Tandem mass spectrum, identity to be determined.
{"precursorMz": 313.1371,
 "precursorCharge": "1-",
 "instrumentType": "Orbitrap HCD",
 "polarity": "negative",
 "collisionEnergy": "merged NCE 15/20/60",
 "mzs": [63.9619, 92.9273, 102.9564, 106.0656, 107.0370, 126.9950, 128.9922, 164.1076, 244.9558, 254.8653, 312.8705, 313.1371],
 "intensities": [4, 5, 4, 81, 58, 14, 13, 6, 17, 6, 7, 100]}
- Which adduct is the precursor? [M-H]-
- Formula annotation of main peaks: 164.1076 C10H14NO-, 107.0370 C6H5NO-, 106.0656 C7H8N-
- Loss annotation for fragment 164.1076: C8H7NS
- State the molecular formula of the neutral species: C18H22N2OS
- Key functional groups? aniline nitrogen, benzene ring
- What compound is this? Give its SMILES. CCCCOc1ccc(NC(=S)Nc2ccc(C)cc2)cc1
- What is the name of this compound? 1-(4-butoxyphenyl)-3-(4-methylphenyl)thiourea
